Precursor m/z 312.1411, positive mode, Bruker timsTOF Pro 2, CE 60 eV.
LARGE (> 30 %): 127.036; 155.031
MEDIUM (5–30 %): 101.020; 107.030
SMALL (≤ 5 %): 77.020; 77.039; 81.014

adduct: [M+H]+
neutral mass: 311.1333
fragments: 155.031 C8H5F2O+; 127.036 C7H5F2+; 107.030 C7H4F+; 77.039 C6H5+
diagnostic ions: 77.039 = phenyl
formula: C16H19F2NO3
groups: carboxylic acid, amide, benzene ring, piperidine, aryl fluoride
smiles: Cc1ccc(C(=O)N2CCCC(CCC(=O)O)C2)c(F)c1F
